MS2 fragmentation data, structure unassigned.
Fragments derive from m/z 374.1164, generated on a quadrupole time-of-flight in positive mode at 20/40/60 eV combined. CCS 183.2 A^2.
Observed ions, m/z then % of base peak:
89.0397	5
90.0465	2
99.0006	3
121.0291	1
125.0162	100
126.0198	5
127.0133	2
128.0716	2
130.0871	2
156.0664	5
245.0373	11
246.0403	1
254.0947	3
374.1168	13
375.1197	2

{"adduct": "[M+H]+", "formula": "C20H20ClNO4", "name": "1-{2-[(2-chlorophenyl)methoxy]benzoyl}piperidine-4-carboxylic acid", "smiles": "O=C(O)C1CCN(C(=O)c2ccccc2OCc2ccccc2Cl)CC1"}
